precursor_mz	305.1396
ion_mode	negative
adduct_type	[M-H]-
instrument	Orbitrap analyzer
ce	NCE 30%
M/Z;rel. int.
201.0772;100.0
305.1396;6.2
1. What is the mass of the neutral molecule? 306.1481
2. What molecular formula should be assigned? C18H18N4O
3. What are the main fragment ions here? 201.0772 C10H9N4O-
4. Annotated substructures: benzene ring
5. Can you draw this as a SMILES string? O=c1nc(NCCc2ccccc2)[nH]nc1Cc1ccccc1
